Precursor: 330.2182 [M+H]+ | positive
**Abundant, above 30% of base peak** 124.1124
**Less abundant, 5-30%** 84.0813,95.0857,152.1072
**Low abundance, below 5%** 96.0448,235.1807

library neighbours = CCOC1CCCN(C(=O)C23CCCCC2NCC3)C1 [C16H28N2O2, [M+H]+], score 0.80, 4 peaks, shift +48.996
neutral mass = 329.2103
candidate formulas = C19H27N3O2 (+1.8 ppm), C18H32ClNO2 (-3.7 ppm), C12H24FN9O (+6.5 ppm); 20 CHNOPSFCl formulas within 10 ppm
formula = C19H27N3O2
precursor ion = C19H28N3O2+
groups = amide; secondary amine; pyridine; piperidine; pyrrolidine
smiles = O=C(N1CCC(Oc2ccccn2)CC1)C12CCCCC1CNC2
instrument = Bruker timsTOF Pro 2
collision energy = 40 eV
ccs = 173.0
